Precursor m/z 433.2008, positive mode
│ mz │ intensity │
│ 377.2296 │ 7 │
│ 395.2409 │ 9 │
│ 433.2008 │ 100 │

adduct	[M+Na]+
candidate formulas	C19H32F2O7 (-0.1 ppm), C23H27FN4O2 (-0.5 ppm), C17H35ClN4O3S (-0.6 ppm), C22H31FO6 (+2.7 ppm); 40 CHNOPSFCl formulas within 5 ppm
formula	C23H27FN4O2
precursor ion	C23H27FN4NaO2+
instrument	Orbitrap ID-X
collision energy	NCE 20
